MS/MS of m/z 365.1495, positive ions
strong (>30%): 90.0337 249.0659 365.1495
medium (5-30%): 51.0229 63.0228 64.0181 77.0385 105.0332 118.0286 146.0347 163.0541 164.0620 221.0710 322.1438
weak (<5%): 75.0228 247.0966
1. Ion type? [M+H]+
2. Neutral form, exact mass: 364.1423
3. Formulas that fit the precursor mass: C21H20N2O4 (-0.2 ppm), C13H22ClFN6O3 (-1.0 ppm), C14H20N8O2S (-2.1 ppm), C14H26ClN4O3P (-2.4 ppm); 47 CHNOPSFCl formulas within 5 ppm
4. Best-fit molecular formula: C21H20N2O4
5. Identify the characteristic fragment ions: 105.0332 = benzoyl, 77.0385 = phenyl
6. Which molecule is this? 3,3-dimethyl-2-oxobutyl 3-(5-phenyl-1,3,4-oxadiazol-2-yl)benzoate
7. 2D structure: CC(C)(C)C(=O)COC(=O)c1cccc(-c2nnc(-c3ccccc3)o2)c1
8. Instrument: Orbitrap ID-X, MSn scans merged into one pseudo-MS2
9. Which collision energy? NCE 20/40/45/60 merged
